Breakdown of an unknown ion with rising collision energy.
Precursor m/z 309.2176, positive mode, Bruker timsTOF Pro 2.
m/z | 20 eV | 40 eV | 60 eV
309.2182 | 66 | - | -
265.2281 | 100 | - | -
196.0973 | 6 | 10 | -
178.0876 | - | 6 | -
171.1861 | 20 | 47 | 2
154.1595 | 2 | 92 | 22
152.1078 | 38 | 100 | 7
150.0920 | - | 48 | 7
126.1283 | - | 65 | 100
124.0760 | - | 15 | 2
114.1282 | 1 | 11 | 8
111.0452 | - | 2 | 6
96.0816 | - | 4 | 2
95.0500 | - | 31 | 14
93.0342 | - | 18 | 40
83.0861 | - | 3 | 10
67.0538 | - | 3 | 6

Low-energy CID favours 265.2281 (C16H29N2O+), whereas high-energy CID favours 126.1283 (C8H16N+).
adduct: [M+H]+
fragments: 265.2281 C16H29N2O+; 196.0973 C10H14NO3+; 171.1861 C10H23N2+; 154.1595 C10H20N+; 152.1078 C9H14NO+; 150.0920 C9H12NO+; 126.1283 C8H16N+; 124.0760 C7H10NO+
formula: C17H28N2O3
smiles: CC1CC(C)CN(CCCNC(=O)C2(C(=O)O)CC=CC2)C1
